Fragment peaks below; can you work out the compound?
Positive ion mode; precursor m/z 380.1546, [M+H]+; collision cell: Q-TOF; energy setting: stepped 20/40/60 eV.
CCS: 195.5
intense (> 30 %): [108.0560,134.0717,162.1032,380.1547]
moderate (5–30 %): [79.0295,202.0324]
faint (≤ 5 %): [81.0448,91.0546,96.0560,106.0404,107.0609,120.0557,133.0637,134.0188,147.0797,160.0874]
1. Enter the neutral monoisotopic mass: 379.1467
2. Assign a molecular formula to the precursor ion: C20H22N5OS+
3. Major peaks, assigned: 162.1032 C9H12N3+; 134.0717 C7H8N3+; 108.0560 C5H6N3+
4. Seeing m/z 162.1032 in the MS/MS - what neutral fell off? C11H10N2OS
5. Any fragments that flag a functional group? 91.0546 = benzyl/tropylium
6. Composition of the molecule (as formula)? C20H21N5OS
7. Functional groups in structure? amide; aniline nitrogen; benzene ring; piperidine; thiazole; pyrimidine
8. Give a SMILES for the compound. C1(NC(=O)c2csc(Cc3ccccc3)n2)CCN(c2ncccn2)CC1
9. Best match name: 2-benzyl-N-[1-(pyrimidin-2-yl)piperidin-4-yl]-1,3-thiazole-4-carboxamide
